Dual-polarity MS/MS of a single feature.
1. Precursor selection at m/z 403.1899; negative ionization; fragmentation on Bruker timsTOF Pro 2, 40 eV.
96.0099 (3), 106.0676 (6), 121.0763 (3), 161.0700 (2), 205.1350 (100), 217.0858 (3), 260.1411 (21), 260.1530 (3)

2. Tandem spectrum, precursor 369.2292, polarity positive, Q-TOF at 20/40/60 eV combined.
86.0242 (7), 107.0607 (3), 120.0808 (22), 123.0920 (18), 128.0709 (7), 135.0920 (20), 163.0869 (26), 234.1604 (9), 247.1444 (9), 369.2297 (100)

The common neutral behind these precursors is 368.2205 from 403.1899 as [M+Cl]-, 368.2219 from 369.2292 as [M+H]+.
1. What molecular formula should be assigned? C21H28N4O2
2. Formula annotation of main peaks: from the [M+Cl]- precursor, 260.1411 C14H18N3O2-; 205.1350 C12H17N2O-; 106.0676 C7H8N-
3. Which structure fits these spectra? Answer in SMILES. CCCN(CC(=O)Nc1ccccc1C)C(=O)Cn1cnc2c1CCCC2
